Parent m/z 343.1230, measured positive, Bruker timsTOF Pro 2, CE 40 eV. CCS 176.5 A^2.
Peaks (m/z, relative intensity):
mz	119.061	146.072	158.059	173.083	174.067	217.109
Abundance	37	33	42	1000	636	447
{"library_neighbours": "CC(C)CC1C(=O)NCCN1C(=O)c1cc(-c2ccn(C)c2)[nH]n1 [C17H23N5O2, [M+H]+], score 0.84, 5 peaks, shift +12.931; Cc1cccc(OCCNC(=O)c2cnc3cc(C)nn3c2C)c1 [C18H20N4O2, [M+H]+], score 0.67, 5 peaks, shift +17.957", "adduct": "[M+H]+", "formula": "C17H18N4O2S", "groups": "amide, benzene ring, pyrazole", "smiles": "Cn1ncc(C(=O)NCCS(=O)c2ccccc2)c1-n1cccc1"}
